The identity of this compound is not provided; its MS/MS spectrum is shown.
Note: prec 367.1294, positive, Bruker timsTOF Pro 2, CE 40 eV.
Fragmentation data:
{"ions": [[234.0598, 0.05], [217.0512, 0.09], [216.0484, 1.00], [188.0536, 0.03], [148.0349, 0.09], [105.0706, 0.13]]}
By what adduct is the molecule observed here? [M+H]+. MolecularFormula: C18H20F2N2O2S. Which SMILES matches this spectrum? Cc1ccc(Cc2nc(C(=O)N3CCC(O)(C(F)F)CC3)cs2)cc1.
